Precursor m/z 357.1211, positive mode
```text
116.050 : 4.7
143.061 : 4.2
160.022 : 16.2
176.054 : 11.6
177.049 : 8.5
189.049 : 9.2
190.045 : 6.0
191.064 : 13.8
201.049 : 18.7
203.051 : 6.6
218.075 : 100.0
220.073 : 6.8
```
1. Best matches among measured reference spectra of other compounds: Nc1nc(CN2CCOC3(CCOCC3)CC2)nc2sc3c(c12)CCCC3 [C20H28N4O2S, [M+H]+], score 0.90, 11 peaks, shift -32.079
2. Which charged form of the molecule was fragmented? [M+H]+
3. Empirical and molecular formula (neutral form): C18H20N4S2
4. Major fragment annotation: 218.075 C11H12N3S+, 203.051 C10H9N3S+, 201.049 C11H9N2S+, 191.064 C10H11N2S+, 189.049 C10H9N2S+
5. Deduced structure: Nc1nc(CN2CCc3sccc3C2)nc2sc3c(c12)CCCC3
6. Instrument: Bruker timsTOF Pro 2
7. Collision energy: 60 eV
8. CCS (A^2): 187.5
